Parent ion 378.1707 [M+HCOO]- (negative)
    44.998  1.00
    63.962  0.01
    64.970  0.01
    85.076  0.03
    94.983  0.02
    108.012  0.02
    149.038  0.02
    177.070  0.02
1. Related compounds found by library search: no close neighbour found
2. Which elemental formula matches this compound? C14H27N3O4S
3. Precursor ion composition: C15H28N3O6S-
4. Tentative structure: CCS(=O)(=O)N1CCN(C(=O)NC2CCOC(C)(C)C2)CC1
5. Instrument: Orbitrap ID-X
6. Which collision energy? 60% (normalized)
